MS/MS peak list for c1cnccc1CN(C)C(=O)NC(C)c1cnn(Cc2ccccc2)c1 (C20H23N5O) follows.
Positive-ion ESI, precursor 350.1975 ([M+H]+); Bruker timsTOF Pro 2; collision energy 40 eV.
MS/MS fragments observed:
91.0544[100] = C7H7+;121.0764[32] = C7H9N2+;166.0983[7] = C8H12N3O+;185.1082[52] = C12H13N2+
